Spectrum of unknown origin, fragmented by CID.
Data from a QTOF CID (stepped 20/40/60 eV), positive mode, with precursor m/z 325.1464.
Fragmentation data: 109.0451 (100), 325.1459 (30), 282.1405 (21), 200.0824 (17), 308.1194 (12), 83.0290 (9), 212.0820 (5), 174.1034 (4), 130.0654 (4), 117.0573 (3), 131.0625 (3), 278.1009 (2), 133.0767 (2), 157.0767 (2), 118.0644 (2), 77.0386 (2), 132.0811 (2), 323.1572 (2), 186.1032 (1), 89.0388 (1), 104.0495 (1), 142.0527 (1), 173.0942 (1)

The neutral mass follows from [M+H]+ as 325.1464 - 1.0073 = 324.1391 Da.
For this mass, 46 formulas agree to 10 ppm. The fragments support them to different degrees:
C10H19ClF2N8 +0.6 ppm, 78%
C18H17FN4O +1.5 ppm, 96%
C15H18F2N4O2 -2.0 ppm, 93%
C8H15F3N10O +2.7 ppm, 96%
C10H21FN6O3S +3.5 ppm, 90%
Fragment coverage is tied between C18H17FN4O and C8H15F3N10O; the assignment is C18H17FN4O (+1.5 ppm, RDBE 12).
What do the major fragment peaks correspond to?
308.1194 C18H15FN3O+, loss of ammonia (H3N)
212.0820 C12H10N3O+, loss of C6H8FN
200.0824 C11H10N3O+, loss of C7H8FN
109.0451 C7H6F+, loss of C11H12N4O; fluorobenzyl
Substructure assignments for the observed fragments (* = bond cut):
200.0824 *C(=O)Nc1cc(C)n(-c2ccccc2)n1
109.0451 *Cc1ccc(F)cc1
Confirmed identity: 1-[(4-fluorophenyl)methyl]-3-(5-methyl-1-phenyl-1H-pyrazol-3-yl)urea, C18H17FN4O, Cc1cc(NC(=O)NCc2ccc(F)cc2)nn1-c1ccccc1
